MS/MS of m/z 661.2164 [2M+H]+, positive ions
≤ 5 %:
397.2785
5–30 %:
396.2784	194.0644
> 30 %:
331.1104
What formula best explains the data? C17H18N2O3S. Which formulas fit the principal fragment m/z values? 194.0644 C10H12NOS+. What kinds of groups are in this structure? amide, lactam, phenol, benzene ring, thiophene. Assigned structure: s1cccc1C1C(NC(=O)c2cccc(O)c2)CCC(=O)N1C. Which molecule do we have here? 3-hydroxy-N-[1-methyl-6-oxo-2-(thiophen-2-yl)piperidin-3-yl]benzamide. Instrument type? Bruker timsTOF Pro 2. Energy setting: 20 eV. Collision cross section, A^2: 253.7.
